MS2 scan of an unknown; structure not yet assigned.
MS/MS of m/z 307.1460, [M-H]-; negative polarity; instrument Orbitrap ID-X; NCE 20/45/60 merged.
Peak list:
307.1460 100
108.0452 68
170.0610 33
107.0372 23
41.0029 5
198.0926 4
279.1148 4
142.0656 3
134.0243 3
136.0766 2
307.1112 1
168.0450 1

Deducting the [M-H]- adduct from the precursor gives 307.1460 + 1.0073 = 308.1533 Da.
Searched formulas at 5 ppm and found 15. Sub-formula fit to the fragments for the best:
C16H21FN2O3 -1.1 ppm, 99%
C10H22FN6O2P +2.2 ppm, 96%
C19H20N2O2 +2.6 ppm, 100%
C9H21FN8OS -3.3 ppm, 98%
C19H20N2O2 was retained as the molecular formula: +2.6 ppm, RDBE 11, best fragment agreement.
With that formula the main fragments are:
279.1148 C17H15N2O2-, loss of ethylene (C2H4)
170.0610 C11H8NO-, loss of C8H11NO
108.0452 C6H6NO-, loss of C13H13NO
107.0372 C6H5NO-, loss of C13H14NO
41.0029 C2HO-, loss of C17H18N2O
Bond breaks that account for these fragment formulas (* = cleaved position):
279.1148 *Oc1ccccc1NC(=O)CCc1cccc2[nH]ccc12
170.0610 *C(=O)CCc1cccc2[nH]ccc12
108.0452 *Nc1ccccc1O*
107.0372 *Nc1ccccc1O*
Name: N-(2-ETHOXYPHENYL)-3-(1H-INDOL-4-YL)PROPANAMIDE; Formula: C19H20N2O2; SMILES: CCOc1ccccc1NC(=O)CCc1cccc2[nH]ccc12
